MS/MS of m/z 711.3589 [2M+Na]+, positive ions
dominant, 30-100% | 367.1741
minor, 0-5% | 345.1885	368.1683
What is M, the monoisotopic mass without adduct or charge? 344.1848. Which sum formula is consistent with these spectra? C18H24N4O3. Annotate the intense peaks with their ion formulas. 367.1741 C18H24N4NaO3+. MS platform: Bruker timsTOF Pro 2. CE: 40 eV.
